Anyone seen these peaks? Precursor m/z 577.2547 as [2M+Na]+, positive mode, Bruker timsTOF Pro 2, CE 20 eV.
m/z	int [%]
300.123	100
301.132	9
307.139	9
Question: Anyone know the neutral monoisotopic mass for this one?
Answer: 277.1314
Question: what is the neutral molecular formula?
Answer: C15H19NO4
Question: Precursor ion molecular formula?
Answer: C30H38N2NaO8+
